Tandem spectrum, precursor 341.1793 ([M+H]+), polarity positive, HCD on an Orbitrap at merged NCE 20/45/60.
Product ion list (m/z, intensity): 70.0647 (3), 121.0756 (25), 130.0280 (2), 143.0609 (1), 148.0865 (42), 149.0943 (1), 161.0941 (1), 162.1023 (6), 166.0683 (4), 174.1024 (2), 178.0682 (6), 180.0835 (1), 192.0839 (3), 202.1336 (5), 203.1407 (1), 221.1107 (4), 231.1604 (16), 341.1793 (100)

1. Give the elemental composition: C19H24N4S
2. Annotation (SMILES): c1nc(C2CC2)cc(N2CCC(N3CCc4sccc4C3)CC2)n1
